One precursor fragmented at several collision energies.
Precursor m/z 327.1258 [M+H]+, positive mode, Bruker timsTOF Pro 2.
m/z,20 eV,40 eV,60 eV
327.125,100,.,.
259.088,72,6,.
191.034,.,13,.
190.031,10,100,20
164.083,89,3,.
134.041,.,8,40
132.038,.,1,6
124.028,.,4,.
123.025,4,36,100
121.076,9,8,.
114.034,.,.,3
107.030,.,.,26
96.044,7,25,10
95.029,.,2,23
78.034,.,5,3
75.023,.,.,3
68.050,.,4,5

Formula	C17H15FN4O2
Smiles	O=C(c1cc(-c2ccccc2F)on1)N1CCC(n2cccn2)C1
Name	5-(2-fluorophenyl)-3-[3-(1H-pyrazol-1-yl)pyrrolidine-1-carbonyl]-1,2-oxazole
